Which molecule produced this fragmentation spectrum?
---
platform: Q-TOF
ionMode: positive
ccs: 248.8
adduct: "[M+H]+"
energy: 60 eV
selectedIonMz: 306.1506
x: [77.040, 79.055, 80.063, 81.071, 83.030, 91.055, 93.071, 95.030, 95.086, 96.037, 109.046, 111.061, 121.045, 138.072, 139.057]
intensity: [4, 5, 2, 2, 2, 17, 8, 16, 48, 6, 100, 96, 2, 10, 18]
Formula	C17H20FNO3
Groups	carboxylic acid; amide; benzene ring; aryl fluoride
Smiles	Cc1cc(C(NC(=O)CC2=CCCCC2)C(=O)O)ccc1F
Name	2-[2-(cyclohex-1-en-1-yl)acetamido]-2-(4-fluoro-3-methylphenyl)acetic acid
